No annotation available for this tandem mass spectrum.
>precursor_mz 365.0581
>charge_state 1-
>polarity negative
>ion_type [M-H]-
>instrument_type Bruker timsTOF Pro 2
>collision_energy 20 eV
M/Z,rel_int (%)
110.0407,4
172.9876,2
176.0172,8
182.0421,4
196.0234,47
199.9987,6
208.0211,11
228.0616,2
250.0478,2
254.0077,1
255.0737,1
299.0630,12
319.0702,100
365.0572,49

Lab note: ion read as [M-H]-, so M = 365.0581 + 1.0073 = 366.0654 Da.
Even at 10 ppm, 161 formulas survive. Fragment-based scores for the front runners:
C8H15F4N6O2PS +0.8 ppm, 100%
C10H13F3N8S2 -0.8 ppm, 100%
C17H13F3N2O2S +1.1 ppm, 100%
C12H11FN8O3S -1.4 ppm, 100%
The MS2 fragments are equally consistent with C17H13F3N2O2S and with C10H13F3N8S2; C17H13F3N2O2S is the formula (+1.1 ppm, RDBE 11).
Diagnostic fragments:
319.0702 C16H10F3N2O2-, loss of CH2S
299.0630 C16H9F2N2O2-, loss of CH3FS
208.0211 C10H4F2NO2-, loss of C7H8FNS
199.9987 C8H4F2NOS-, loss of C9H8FNO
196.0234 C9H7FNOS-, loss of C8H5F2NO
182.0421 C9H6F2NO-, loss of C8H6FNOS
176.0172 C9H6NOS-, loss of C8H6F3NO
Putative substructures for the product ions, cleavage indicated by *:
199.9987 *SCN(*)C(=O)c1ccc(F)c(F)c1
196.0234 *SCC(*)C(=O)Nc1ccccc1F
Candidate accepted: c1(F)ccccc1NC(=O)C1CSCN1C(=O)c1ccc(F)c(F)c1, C17H13F3N2O2S.
